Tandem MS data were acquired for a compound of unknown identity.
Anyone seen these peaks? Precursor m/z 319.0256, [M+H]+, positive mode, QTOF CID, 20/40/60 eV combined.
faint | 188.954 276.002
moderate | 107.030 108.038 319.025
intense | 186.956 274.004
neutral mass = 318.0179
precursor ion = C12H14BrF2N2O+
fragments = 274.004 C11H11BrF2N+
neutral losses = CH3NO (formamide (or NH3 + CO)) to 274.004
formula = C12H13BrF2N2O
rdbe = 6
groups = amide; tertiary amine; benzene ring; pyrrolidine; aryl fluoride; aryl bromide
smiles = NC(=O)C1CC(F)CN1Cc1cc(F)cc(Br)c1
name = (2S,4R)-1-[(3-bromo-5-fluorophenyl)methyl]-4-fluoropyrrolidine-2-carboxamide
